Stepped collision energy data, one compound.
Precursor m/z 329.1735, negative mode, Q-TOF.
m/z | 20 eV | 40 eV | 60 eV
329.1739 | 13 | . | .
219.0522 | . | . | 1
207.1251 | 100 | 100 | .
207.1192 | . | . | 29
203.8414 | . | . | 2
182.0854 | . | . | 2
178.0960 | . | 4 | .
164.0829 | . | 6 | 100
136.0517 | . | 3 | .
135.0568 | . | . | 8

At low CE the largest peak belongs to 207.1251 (C10H15N4O-); by high CE, 164.0829 (C8H10N3O-) is largest.
adduct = [M-H]-
fragments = 207.1251 C10H15N4O-; 164.0829 C8H10N3O-
formula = C16H22N6O2
smiles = c1cnn(C)c1CC(=O)N1CCC(c2cc(O)nc(N(C)C)n2)C1
